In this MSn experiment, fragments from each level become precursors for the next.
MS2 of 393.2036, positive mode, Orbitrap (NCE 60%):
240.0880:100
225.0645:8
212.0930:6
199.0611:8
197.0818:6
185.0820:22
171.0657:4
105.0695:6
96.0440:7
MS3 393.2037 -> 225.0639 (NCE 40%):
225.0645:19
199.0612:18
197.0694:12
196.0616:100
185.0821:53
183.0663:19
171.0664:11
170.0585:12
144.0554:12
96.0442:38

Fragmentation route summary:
C21H25N6O2+ -(C10H18NO)-> C11H7N5O+
{"adduct": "[M+H]+", "formula": "C21H24N6O2", "smiles": "COC1C2CC3CN(C(=O)Nc4c(-c5cnn(C)c5)nc5ccccn45)C1C3C2"}
